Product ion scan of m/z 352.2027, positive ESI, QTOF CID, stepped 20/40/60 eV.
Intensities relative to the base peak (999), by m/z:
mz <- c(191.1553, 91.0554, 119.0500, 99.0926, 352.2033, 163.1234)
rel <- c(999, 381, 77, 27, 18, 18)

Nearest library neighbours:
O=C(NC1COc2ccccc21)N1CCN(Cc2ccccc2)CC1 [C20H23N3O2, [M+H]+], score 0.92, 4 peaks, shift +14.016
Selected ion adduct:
[M+H]+
Enter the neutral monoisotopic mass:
351.1947
Formula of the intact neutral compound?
C21H25N3O2
What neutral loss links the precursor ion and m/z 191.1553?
C9H7NO2
Are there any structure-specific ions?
91.0554 = benzyl/tropylium
What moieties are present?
tertiary amine, urea, benzene ring
Proposed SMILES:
O=C(NC1COc2ccccc21)N1CCCN(Cc2ccccc2)CC1
